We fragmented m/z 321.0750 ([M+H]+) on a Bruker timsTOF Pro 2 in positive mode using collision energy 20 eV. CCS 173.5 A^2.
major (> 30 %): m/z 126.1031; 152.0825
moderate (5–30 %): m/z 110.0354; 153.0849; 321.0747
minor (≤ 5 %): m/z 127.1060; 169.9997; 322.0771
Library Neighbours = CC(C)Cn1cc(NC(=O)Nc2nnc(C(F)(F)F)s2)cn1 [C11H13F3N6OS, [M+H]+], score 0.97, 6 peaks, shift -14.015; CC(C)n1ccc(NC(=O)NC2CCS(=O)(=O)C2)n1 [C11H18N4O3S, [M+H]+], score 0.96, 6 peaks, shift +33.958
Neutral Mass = 320.0667
Formula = C10H11F3N6OS
Name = 3-(1-propyl-1H-pyrazol-4-yl)-1-[5-(trifluoromethyl)-1,3,4-thiadiazol-2-yl]urea
Smiles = CCCn1cc(NC(=O)Nc2nnc(C(F)(F)F)s2)cn1
